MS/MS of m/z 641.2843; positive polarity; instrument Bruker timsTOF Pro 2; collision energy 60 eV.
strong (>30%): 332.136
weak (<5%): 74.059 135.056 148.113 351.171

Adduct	[2M+Na]+
Formula	C18H19N3O2
Precursor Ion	C36H38N6NaO4+
Fragments	332.136 C18H19N3NaO2+
Smiles	CC1CCN(C(=O)CNC(=O)c2cccnc2)c2ccccc21
Name	N-[2-(4-methyl-1,2,3,4-tetrahydroquinolin-1-yl)-2-oxoethyl]pyridine-3-carboxamide
